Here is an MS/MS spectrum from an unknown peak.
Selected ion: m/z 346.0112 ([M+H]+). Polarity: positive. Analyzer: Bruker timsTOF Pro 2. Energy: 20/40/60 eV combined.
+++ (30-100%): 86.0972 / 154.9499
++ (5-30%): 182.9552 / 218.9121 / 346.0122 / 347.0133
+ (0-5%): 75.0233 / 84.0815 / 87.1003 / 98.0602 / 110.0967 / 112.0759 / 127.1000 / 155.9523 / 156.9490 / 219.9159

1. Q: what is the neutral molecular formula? C13H16BrNO3S
2. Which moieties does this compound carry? amide, benzene ring, aryl bromide
3. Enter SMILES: C1CC1N(CC)C(=O)CS(=O)(=O)c1ccc(Br)cc1
4. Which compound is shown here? 2-(4-bromobenzenesulfonyl)-N-cyclopropyl-N-ethylacetamide
